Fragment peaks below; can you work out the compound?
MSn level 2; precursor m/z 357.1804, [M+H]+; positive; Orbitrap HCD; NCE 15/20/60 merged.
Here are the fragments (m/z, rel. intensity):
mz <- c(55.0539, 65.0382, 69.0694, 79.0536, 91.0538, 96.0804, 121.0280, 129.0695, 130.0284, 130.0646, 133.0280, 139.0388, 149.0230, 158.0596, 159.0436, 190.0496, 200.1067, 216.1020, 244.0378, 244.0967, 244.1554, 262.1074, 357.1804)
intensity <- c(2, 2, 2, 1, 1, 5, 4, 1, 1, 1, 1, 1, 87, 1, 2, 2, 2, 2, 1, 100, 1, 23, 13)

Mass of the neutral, [M+H]+ basis: 357.1804 - 1.0073 = 356.1731 Da
Against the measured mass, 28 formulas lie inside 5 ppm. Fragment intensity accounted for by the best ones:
C18H26F2N2OS -0.8 ppm, 96%
C15H25ClN6O2 +1.0 ppm, 87%
C20H24N2O4 -1.4 ppm, 99%
C13H21FN8O3 +3.0 ppm, 90%
C11H23F3N8S +3.6 ppm, 86%
No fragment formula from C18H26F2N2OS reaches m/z 121.0280, yet C20H24N2O4 explains it as C7H5O2+.
With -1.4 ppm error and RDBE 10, C20H24N2O4 fits the fragments better than the alternatives.
Given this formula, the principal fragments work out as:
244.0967 C14H14NO3+, loss of C6H11NO
121.0280 C7H5O2+, loss of C13H20N2O2
96.0804 C6H10N+, loss of C14H15NO4
Can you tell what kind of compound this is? Benzoic acids and derivatives
Everything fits C1CCC(=O)N(C(=O)c2cccc(C(=O)N3CCCCCC3=O)c2)CC1, a C20H24N2O4 molecule.
